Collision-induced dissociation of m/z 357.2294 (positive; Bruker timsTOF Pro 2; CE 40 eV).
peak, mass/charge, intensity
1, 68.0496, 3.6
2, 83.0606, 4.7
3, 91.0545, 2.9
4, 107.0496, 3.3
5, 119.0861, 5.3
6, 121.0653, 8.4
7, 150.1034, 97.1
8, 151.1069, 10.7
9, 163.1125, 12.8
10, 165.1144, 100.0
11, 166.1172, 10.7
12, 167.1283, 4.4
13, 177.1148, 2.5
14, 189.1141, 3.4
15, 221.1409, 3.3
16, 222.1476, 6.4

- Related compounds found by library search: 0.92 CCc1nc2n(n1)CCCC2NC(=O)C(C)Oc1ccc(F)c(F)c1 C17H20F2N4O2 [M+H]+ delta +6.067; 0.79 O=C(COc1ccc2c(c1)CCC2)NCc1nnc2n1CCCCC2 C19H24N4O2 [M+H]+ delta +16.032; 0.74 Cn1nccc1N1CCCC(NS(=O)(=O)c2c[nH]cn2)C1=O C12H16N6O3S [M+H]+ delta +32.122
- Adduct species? [M+H]+
- Formula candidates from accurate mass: C20H28N4O2 (+2.5 ppm), C17H34F2O3S (+6.9 ppm), C14H33ClN4O4 (+8.7 ppm), C10H32N10S2 (-8.9 ppm); 33 CHNOPSFCl formulas within 10 ppm
- Molecular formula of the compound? C20H28N4O2
- Fragmentation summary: 222.1476 C13H20NO2+, 165.1144 C8H13N4+, 163.1125 C11H15O+, 150.1034 C8H12N3+, 121.0653 C8H9O+
- Molecular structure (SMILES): c12nc(CC)nn1CCCC2NC(=O)C(C)Oc1cccc(C(C)C)c1
